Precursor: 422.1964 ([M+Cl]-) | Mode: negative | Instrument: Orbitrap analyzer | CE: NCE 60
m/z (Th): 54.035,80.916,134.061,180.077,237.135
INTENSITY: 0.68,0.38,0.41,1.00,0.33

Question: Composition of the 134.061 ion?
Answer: C8H8NO-
Question: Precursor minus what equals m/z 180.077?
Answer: C12H19ClN2O
Question: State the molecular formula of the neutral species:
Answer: C20H29N5O3
Question: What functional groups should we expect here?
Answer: methoxy; tertiary amine; aniline nitrogen; benzene ring; piperazine; pyrimidine
Question: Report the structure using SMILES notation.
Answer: COc1ccccc1N1CCN(CCCNc2cc(=O)n(C)c(=O)n2C)CC1
Question: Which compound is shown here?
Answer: urapidil
